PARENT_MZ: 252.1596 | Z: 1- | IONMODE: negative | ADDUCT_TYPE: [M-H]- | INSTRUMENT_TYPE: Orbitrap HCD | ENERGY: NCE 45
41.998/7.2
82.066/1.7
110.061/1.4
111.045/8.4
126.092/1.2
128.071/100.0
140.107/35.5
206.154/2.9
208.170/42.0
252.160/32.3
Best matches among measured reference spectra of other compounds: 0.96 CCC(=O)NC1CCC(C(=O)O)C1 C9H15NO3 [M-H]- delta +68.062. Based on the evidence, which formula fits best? C14H23NO3. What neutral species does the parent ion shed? CO2 (carbon dioxide) to 208.170. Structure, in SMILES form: O=C(O)C1CCC(NC(=O)C2CCCCCC2)C1.
